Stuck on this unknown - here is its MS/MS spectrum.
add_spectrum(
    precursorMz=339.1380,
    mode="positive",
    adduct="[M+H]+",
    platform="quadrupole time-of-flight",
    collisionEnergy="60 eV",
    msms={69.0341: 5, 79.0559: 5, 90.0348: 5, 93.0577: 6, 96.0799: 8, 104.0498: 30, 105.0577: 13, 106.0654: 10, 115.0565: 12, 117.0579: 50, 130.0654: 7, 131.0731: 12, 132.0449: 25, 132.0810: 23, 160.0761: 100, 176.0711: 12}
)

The [M+H]+ assignment implies a neutral mass of 339.1380 - 1.0073 = 338.1307 Da.
10 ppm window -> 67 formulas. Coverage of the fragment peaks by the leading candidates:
C15H20FN4O2P -0.2 ppm, 100%
C14H16F2N6O2 +1.3 ppm, 100%
C16H22N2O4S +2.1 ppm, 100%
C17H15FN6O +4.7 ppm, 100%
Tie-break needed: C16H22N2O4S = C14H16F2N6O2 on fragment coverage. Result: C16H22N2O4S (+2.1 ppm, RDBE 7).
How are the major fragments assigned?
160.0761 C10H10NO+, loss of C6H13NO3S
132.0810 C9H10N+, loss of C7H13NO4S
132.0449 C8H6NO+, loss of C8H17NO3S
131.0731 C9H9N+, loss of C7H14NO4S
117.0579 C8H7N+, loss of C8H16NO4S
105.0577 C7H7N+, loss of C9H16NO4S
104.0498 C7H6N+, loss of C9H17NO4S
Annotated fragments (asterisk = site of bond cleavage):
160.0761 *c1ccc(N2CCCC2=O)cc1
Answer: C16H22N2O4S, CC1CN(S(=O)(=O)c2ccc(N3CCCC3=O)cc2)CC1CO
This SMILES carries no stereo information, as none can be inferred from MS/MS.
